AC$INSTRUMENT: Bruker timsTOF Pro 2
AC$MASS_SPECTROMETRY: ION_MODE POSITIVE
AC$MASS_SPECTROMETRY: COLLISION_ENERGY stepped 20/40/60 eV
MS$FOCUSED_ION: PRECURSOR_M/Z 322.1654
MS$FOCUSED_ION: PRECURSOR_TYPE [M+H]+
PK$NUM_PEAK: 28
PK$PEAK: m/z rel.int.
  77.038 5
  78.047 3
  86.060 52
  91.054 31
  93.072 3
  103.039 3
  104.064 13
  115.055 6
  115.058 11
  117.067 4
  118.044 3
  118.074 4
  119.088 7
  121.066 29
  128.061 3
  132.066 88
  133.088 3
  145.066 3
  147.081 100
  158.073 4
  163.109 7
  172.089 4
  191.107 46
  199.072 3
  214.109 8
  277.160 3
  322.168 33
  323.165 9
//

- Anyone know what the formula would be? C17H23NO5
- Groups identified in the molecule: carboxylic acid; amide; methoxy; benzene ring; morpholine
- Propose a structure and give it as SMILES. C1CN(C(=O)CCCCc2ccc(OC)cc2)CC(C(=O)O)O1
